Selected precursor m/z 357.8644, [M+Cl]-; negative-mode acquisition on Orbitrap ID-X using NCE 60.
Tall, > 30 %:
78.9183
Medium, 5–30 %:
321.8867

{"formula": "C12H7Br2N", "fragments": "321.8867 C12H6Br2N-, 78.9183 Br-", "class": "Benzenoids > Benzene and substituted derivatives", "np_class": "Alkaloids / Tryptophan alkaloids / Carboline alkaloids", "groups": "benzene ring, indole, aryl bromide", "smiles": "Brc1ccc2[nH]c3ccc(Br)cc3c2c1", "name": "3,6-Dibromocarbazole"}
